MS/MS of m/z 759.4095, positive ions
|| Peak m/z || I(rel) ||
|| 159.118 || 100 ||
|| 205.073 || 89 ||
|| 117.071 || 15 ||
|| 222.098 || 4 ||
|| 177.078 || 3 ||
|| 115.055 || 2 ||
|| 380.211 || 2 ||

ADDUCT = [2M+H]+
FORMULA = C21H25N5O2
FRAGMENTS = 222.098 C9H12N5O2+; 205.073 C9H9N4O2+; 177.078 C8H9N4O+; 159.118 C12H15+; 117.071 C9H9+
SMILES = Cn1ncc2c(=O)[nH]c(CCC(=O)NC3CCC(C)(C)c4ccccc43)nc21
INSTRUMENT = Bruker timsTOF Pro 2
COLLISION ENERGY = 60 eV
CCS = 275.4
